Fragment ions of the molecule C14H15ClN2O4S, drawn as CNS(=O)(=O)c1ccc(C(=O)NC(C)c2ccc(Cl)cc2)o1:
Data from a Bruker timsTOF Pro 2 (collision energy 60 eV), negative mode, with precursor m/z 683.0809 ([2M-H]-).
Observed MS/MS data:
strong (>30%): 81.023 93.998 96.045 144.984 160.008
medium (5-30%): 84.046 94.032 112.041 125.042 132.013 134.068
Collision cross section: 241.1
